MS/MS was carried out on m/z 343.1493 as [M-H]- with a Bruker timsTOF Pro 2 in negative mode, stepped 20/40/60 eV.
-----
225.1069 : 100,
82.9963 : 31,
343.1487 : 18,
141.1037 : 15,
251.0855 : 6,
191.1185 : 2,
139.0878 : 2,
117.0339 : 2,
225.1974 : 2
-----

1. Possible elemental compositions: C19H24N2O2S (+2.1 ppm), C10H21N10O2P (-6.0 ppm), C12H27ClFN4O2P (+6.3 ppm); 65 CHNOPSFCl formulas within 10 ppm
2. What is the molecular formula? C19H24N2O2S
3. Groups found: amide; benzene ring; thiophene
4. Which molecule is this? N-[3-methyl-1-(thiophen-2-yl)butyl]-2-(2-phenylacetamido)acetamide
5. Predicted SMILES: CC(C)CC(NC(=O)CNC(=O)Cc1ccccc1)c1cccs1
